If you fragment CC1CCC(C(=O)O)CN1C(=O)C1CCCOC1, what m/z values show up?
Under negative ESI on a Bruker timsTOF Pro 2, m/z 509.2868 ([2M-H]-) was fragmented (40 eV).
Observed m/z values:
strong (>30%): 254.139
medium (5-30%): 210.151
weak (<5%): 128.071 142.088
CCS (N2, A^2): 225.7
